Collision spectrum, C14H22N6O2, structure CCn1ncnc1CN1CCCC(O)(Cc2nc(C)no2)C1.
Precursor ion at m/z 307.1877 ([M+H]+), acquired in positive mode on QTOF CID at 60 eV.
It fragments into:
77.0387 = 4 | 79.0541 = 4 C6H7+ | 80.0498 = 4 C5H6N+ | 81.0576 = 4 C5H7N+ | 82.0650 = 3 C5H8N+ | 83.0242 = 2 C3H3N2O+ | 84.0805 = 5 C5H10N+ | 94.0652 = 6 C6H8N+ | 96.0807 = 33 C6H10N+ | 110.0967 = 6 C7H12N+ | 112.0759 = 100 C6H10NO+ | 126.0910 = 4 C7H12NO+
